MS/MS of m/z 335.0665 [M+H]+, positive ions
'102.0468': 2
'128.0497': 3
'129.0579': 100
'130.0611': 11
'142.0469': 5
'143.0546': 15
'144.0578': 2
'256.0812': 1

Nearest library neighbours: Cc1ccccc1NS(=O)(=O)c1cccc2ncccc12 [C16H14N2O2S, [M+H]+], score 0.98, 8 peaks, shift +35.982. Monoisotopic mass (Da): 334.0588. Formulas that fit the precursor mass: C16H12F2N2O2S (+1.4 ppm), C9H17Cl2FN4O4 (-5.6 ppm), C8H20Cl2N6S2 (+7.3 ppm), C14H16ClFO6 (-8.1 ppm), C18H11ClN4O (-8.7 ppm); 109 CHNOPSFCl formulas within 10 ppm. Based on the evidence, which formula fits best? C16H12F2N2O2S. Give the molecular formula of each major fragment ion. 142.0469 C7H6F2N+; 129.0579 C9H7N+. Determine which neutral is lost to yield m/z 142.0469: C9H7NO2S. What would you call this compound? N-(2,5-difluorophenyl)-N-methylquinoline-6-sulfonamide. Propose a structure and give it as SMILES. CN(c1cc(F)ccc1F)S(=O)(=O)c1ccc2ncccc2c1. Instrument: Bruker timsTOF Pro 2. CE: 40 eV. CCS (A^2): 173.4.
